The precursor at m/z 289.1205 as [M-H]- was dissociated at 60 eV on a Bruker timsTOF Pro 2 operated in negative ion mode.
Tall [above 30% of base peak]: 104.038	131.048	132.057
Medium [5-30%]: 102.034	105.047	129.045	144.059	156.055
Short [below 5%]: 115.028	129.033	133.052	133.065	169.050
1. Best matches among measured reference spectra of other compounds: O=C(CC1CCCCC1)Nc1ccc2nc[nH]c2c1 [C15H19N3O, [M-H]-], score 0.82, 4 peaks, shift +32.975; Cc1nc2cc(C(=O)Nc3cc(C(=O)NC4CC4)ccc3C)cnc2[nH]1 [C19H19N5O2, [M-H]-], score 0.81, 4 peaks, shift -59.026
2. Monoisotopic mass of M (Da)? 290.1280
3. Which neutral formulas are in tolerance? C16H14N6 (-0.8 ppm), C13H20F2N2OS (+4.6 ppm), C12H22N2O4S (-7.8 ppm); 29 CHNOPSFCl formulas within 10 ppm
4. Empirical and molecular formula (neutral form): C16H14N6
5. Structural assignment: c1cncc(-c2n[nH]cc2CNc2ccc3[nH]ncc3c2)c1
6. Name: N-{[3-(pyridin-3-yl)-1H-pyrazol-4-yl]methyl}-1H-indazol-5-amine
